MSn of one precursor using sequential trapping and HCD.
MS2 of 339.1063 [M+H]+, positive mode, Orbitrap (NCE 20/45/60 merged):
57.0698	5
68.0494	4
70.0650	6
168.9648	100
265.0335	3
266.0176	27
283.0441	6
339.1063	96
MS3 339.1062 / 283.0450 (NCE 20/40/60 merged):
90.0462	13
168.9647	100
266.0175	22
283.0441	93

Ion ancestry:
C16H24BrN2O+, minus C4H8 gives C12H16BrN2O+
{"formula": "C16H23BrN2O", "smiles": "CC(C)(C)NC(=O)C1CCN(Cc2ccccc2Br)C1"}
